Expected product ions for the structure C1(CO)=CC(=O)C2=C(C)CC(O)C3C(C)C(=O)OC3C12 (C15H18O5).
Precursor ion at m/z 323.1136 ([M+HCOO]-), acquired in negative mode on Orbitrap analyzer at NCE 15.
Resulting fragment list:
dominant [>30%]: 44.9978, 215.1070, 277.1068
intermediate [5-30%]: 259.0963
minor [<5%]: 323.1118
